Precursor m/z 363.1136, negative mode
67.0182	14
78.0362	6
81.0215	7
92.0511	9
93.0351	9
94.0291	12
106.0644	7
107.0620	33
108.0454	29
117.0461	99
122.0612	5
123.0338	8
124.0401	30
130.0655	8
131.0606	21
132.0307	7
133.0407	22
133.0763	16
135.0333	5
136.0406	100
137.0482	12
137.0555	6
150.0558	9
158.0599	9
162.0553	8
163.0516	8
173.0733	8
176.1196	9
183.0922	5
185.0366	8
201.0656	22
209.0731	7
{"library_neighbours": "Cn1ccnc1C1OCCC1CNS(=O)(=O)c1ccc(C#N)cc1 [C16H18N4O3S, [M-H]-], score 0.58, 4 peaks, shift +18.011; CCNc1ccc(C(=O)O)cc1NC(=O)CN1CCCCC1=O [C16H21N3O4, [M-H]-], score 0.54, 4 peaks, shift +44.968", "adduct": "[M-H]-", "neutral_mass": "364.1205", "formula": "C16H20N4O4S", "groups": "amide; sulfonamide; pyridine; piperazine; furan", "smiles": "CNS(=O)(=O)c1cc(C(=O)N2CCN(c3cnccc3C)CC2)co1", "instrument": "Bruker timsTOF Pro 2", "collision_energy": "60 eV", "ccs": "195.7"}
